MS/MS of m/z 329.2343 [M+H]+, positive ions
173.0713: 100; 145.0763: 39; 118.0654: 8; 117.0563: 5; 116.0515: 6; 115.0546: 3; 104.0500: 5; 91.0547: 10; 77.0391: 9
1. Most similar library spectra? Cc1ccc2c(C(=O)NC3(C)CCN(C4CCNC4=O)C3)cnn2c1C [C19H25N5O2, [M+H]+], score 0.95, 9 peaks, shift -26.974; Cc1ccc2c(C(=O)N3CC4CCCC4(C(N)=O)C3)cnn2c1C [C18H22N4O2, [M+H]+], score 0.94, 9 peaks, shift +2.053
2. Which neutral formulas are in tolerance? C19H28N4O (+2.2 ppm), C9H26F2N10O (+3.4 ppm), C14H28F4N4 (+6.1 ppm); 13 CHNOPSFCl formulas within 10 ppm
3. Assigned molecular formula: C19H28N4O
4. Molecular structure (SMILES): CCCN1CC(NC(=O)c2cnn3c(C)c(C)ccc23)C(C)(C)C1
5. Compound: N-(4,4-dimethyl-1-propylpyrrolidin-3-yl)-6,7-dimethylpyrazolo[1,5-a]pyridine-3-carboxamide
6. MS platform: Bruker timsTOF Pro 2
7. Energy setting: 60 eV
8. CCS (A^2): 186.2
